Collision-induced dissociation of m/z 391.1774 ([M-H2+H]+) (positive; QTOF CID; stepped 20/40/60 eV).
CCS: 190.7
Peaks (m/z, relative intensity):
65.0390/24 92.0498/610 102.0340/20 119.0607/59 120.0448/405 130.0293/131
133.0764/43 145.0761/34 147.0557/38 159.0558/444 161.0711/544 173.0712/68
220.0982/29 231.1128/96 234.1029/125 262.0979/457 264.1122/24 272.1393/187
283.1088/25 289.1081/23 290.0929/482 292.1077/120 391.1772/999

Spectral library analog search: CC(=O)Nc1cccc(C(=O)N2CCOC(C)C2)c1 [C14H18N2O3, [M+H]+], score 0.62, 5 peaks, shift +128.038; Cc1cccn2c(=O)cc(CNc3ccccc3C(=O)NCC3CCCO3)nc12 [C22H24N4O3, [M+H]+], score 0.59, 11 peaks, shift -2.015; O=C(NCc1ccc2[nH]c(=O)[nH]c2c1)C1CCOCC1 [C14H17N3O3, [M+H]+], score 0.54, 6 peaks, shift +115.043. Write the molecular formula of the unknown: C22H24N4O3. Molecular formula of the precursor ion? C22H23N4O3+. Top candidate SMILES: Cc1ccc2nc(CNc3ccccc3C(=O)NCC3CCCO3)cc(=O)n2c1. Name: 2-[({7-methyl-4-oxo-4H-pyrido[1,2-a]pyrimidin-2-yl}methyl)amino]-N-[(oxolan-2-yl)methyl]benzamide.
